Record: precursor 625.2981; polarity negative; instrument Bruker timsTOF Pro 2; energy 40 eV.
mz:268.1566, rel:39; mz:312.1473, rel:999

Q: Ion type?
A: [2M-H]-
Q: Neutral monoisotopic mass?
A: 313.1539
Q: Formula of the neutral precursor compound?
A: C16H19N5O2
Q: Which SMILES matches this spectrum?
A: O=C(O)C1CC2CCC1CN(c1cncc(-n3cccn3)n1)C2
